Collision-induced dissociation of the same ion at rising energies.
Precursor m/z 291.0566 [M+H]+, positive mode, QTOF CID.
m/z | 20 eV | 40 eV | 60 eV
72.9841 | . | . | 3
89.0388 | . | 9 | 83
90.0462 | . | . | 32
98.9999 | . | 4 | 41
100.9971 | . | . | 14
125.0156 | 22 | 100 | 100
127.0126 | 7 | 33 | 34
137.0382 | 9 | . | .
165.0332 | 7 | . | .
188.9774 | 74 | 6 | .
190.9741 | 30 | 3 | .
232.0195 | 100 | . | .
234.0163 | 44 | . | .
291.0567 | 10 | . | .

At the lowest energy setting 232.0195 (C9H11ClNO2S+) is the base peak; at the highest, 125.0156 (C7H6Cl+) is.
What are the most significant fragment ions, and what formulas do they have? 232.0195 C9H11ClNO2S+, 188.9774 C7H6ClO2S+, 125.0156 C7H6Cl+, 90.0462 C7H6+, 89.0388 C7H5+
What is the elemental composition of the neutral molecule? C11H15ClN2O3S
Canonical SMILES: CNC(=O)CN(C)S(=O)(=O)c1ccc(Cl)cc1C
Proper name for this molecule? N-methyl-2-(N-methyl-4-chloro-2-methylbenzenesulfonamido)acetamide
